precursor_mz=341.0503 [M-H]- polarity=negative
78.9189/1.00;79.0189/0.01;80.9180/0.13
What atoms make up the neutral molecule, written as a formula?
C14H19BrN2O3
Give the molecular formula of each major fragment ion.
78.9189 Br-
What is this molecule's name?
2-[2-(5-bromo-2-methoxyphenyl)acetamido]-3-methylbutanamide
Best-matching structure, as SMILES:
COc1ccc(Br)cc1CC(=O)NC(C(N)=O)C(C)C
Instrument:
Bruker timsTOF Pro 2
Energy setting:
60 eV
Collision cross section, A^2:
169.6
